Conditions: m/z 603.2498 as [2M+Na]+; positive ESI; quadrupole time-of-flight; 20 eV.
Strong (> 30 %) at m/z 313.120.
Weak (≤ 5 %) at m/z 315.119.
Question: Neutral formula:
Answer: C12H22N2O4S
Question: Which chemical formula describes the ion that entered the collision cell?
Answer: C24H44N4NaO8S2+
